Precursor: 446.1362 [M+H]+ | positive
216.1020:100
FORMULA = C23H24ClNO6
PRECURSOR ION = C23H25ClNO6+
FRAGMENTS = 216.1020 C13H14NO2+
SMILES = CCOc1cc(C2C3=C(CCCC3=O)NC3=C2C(=O)CCC3)cc(Cl)c1OCC(=O)O
INSTRUMENT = Orbitrap ID-X
COLLISION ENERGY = NCE 60%
